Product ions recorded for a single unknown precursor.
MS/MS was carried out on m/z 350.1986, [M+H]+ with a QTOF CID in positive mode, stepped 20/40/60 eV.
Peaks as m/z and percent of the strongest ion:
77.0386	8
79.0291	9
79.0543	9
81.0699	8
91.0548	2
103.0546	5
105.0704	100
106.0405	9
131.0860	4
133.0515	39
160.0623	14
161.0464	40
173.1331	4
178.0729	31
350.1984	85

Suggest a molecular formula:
C20H23N5O
SMILES:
c1(C)cccc(C2(CNC(=O)Cc3nc4ncccn4n3)CCCC2)c1
